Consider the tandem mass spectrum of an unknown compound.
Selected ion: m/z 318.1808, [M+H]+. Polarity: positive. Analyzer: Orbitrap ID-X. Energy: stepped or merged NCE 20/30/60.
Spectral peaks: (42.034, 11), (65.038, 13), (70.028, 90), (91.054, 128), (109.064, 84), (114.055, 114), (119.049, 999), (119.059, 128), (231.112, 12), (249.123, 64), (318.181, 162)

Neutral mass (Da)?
317.1739
Which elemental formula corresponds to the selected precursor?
C17H24N3O3+
MS2 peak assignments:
119.049 C8H7O+; 114.055 C5H8NO2+; 91.054 C7H7+
Interpret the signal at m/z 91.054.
C7H7+
Which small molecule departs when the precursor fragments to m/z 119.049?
C9H17N3O2
What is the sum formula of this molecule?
C17H23N3O3
What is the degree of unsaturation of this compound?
8
Moieties:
amide, urea, benzene ring, piperazine, morpholine
Suggested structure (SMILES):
C1CN(C(=O)N2CCN(C(=O)c3ccc(C)cc3)CC2)CCO1
